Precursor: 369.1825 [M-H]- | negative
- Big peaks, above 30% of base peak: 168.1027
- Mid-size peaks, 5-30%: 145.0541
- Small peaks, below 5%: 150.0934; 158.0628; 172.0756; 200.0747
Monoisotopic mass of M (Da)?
370.1893
Formula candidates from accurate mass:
C14H26N8O2S (-0.5 ppm), C21H26N2O4 (+1.4 ppm), C17H32ClFO5 (-6.6 ppm), C18H30N2O4S (-7.7 ppm), C18H36Cl2OS (+9.1 ppm); 63 CHNOPSFCl formulas within 10 ppm
Molecular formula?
C21H26N2O4
Which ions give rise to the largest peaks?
200.0747 C12H10NO2-, 158.0628 C10H8NO-, 145.0541 C9H7NO-
2D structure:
OC(=O)C1CC2CCCCC2N1C(=O)CCCc1ccc2c(c1)CC(=O)N2
Instrument:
Bruker timsTOF Pro 2
Which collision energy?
60 eV
CCS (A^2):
195.5
